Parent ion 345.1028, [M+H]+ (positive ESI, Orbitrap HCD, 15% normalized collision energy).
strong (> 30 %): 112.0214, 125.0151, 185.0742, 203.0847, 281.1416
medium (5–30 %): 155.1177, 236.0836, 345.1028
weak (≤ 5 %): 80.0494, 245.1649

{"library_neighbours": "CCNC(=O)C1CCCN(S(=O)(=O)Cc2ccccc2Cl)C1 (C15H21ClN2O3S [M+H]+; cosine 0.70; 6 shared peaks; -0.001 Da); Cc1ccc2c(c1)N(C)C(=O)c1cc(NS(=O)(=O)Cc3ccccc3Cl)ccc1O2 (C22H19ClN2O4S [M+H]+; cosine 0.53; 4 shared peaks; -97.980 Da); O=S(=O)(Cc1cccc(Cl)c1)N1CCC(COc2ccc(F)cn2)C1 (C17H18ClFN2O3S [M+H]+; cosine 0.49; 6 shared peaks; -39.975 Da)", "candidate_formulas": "C13H23ClF2N2S2 (-1.2 ppm), C15H21ClN2O3S (-1.8 ppm), C8H18ClFN8O2S (+2.7 ppm); 45 CHNOPSFCl formulas within 5 ppm", "formula": "C15H21ClN2O3S", "precursor_ion": "C15H22ClN2O3S+", "fragments": "203.0847 C8H15N2O2S+, 185.0742 C8H13N2OS+, 112.0214 C5H6NS+", "diagnostic_ions": "125.0151 = chlorobenzyl", "smiles": "CN(C)C(=O)C1CCN(S(=O)(=O)Cc2ccc(Cl)cc2)CC1"}
